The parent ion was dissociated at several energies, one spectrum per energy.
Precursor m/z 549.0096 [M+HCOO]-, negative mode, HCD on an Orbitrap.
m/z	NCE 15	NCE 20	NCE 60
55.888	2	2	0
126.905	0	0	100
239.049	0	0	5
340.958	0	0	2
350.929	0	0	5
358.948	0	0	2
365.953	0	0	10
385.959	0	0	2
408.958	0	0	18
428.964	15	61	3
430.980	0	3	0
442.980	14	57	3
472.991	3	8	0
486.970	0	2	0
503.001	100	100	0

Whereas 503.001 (C17H14F2IN4O4-) is the most intense fragment under gentle conditions, 126.905 (I-) prevails under harsh ones.
Which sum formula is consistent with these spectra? C17H15F2IN4O4
Which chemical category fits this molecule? Pyridopyrimidines / Pyrido2,3-dpyrimidines
Suggested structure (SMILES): Cn1c(=O)c(F)c(Nc2ccc(I)cc2F)c2c(=O)n(CC(O)CO)cnc21
